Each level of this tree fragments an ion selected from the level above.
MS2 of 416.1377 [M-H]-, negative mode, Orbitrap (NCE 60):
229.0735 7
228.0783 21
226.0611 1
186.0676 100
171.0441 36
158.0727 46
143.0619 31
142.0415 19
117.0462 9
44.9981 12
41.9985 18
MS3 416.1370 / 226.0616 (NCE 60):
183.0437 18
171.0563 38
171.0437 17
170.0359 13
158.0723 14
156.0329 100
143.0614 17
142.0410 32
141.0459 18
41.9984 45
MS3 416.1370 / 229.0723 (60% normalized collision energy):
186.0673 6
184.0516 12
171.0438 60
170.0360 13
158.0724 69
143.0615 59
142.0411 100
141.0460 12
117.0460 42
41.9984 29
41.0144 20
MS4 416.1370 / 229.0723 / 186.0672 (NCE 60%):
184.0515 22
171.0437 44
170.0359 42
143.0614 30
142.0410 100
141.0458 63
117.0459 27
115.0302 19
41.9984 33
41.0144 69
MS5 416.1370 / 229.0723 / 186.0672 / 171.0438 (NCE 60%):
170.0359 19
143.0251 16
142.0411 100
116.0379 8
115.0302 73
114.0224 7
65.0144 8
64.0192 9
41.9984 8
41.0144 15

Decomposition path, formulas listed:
C22H18N5O4-, minus C10H10N2O2 gives C12H8N3O2-
C22H18N5O4-, minus C11H9NO2 gives C11H9N4O2-, minus CHNO gives C10H8N3O-, minus CH3 gives C9H5N3O-
formula	C22H19N5O4
smiles	CC1(c2cccc(-c3noc(CN4CCc5ccccc5C4=O)n3)c2)NC(=O)NC1=O
